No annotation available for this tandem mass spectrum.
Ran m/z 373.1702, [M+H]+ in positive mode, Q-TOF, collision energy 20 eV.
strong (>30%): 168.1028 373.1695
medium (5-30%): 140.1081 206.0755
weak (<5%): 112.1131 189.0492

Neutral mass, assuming [M+H]+: 373.1702 - 1.0073 = 372.1629 Da.
Candidate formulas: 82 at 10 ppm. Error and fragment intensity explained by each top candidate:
C13H23F3N4O5 +2.3 ppm, 100%
C19H24N4O2S +2.5 ppm, 100%
C11H20N10O5 +3.0 ppm, 100%
C15H24N4O7 -4.2 ppm, 100%
C11H20F4N8O2 -4.3 ppm, 100%
No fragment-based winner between C19H24N4O2S and C11H20N10O5; C19H24N4O2S is assigned (+2.5 ppm, RDBE 10).
The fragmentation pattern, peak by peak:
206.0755 C10H12N3S+, loss of C9H13NO2
189.0492 C10H9N2S+, loss of C9H16N2O2
168.1028 C9H14NO2+, loss of C10H11N3S
140.1081 C8H14NO+, loss of C11H11N3OS
Bond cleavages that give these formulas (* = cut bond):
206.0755 *NCCc1nc(-c2ccccn2)cs1
189.0492 *CCc1nc(-c2ccccn2)cs1
168.1028 *C(=O)CN1CCCCCCC1=O
140.1081 *CN1CCCCCCC1=O
What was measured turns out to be O=C(CN1CCCCCCC1=O)NCCc1nc(-c2ccccn2)cs1, i.e. C19H24N4O2S.
A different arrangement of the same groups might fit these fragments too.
